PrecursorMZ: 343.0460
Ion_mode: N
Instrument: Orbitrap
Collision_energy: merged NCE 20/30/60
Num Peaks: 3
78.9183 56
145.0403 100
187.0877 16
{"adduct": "[M-H]-", "neutral_mass": "344.0524", "formula": "C17H17BrN2O", "smiles": "CCCN1C(=O)c2ccccc2NC1c1ccc(Br)cc1"}
